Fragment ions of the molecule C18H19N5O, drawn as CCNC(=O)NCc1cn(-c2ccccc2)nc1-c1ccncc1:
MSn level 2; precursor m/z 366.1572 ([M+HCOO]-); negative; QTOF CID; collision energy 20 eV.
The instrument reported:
(220.089, 9)[C14H10N3-] (249.116, 100)[C15H13N4-] (259.037, 3) (320.151, 99)[C18H18N5O-] (365.151, 3)
CCS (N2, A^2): 193.8
